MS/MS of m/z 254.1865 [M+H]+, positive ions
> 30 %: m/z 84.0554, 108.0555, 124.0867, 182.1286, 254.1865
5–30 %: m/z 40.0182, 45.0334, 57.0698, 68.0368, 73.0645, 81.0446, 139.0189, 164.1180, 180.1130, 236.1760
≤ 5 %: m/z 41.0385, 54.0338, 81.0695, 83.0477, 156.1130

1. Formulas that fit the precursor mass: C13H23N3O2 (+0.8 ppm), C10H24FN3O3 (-3.7 ppm), C8H24ClN7 (+4.2 ppm)
2. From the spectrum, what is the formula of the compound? C13H23N3O2
3. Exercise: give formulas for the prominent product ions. 182.1286 C9H16N3O+, 108.0555 C5H6N3+, 84.0554 C3H6N3+
4. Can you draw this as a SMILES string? COCC(C)n1ccc(NC(=O)CC(C)(C)C)n1
5. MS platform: Orbitrap ID-X, MSn scans merged into one pseudo-MS2
6. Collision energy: NCE 20/40/45/60 merged
